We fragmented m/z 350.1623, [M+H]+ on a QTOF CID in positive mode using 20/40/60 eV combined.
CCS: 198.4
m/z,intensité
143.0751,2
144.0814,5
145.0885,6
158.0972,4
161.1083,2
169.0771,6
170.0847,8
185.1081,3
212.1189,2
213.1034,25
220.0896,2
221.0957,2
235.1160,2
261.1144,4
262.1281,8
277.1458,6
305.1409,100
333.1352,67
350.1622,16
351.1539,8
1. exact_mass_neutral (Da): 349.1539
2. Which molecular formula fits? C19H19N5O2
3. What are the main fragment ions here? 333.1352 C19H17N4O2+; 305.1409 C18H17N4O+; 213.1034 C13H13N2O+; 170.0847 C11H10N2+; 169.0771 C11H9N2+
4. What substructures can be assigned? amide; benzene ring; pyridine; pyrazole
5. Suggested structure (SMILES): Cc1cc(C)cc(-n2nc(C(=O)Nc3ccc(C(N)=O)nc3)cc2C)c1
